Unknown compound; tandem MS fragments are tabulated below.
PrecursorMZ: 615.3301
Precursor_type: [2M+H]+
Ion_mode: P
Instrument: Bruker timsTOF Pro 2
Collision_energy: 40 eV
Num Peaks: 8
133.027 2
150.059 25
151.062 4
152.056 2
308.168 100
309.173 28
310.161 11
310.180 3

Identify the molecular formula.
C17H25NO2S
Structural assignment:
O=S1(=O)CCCC1CNC1CCC(Cc2ccccc2)C1
Best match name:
2-{[(3-benzylcyclopentyl)amino]methyl}-1lambda6-thiolane-1,1-dione
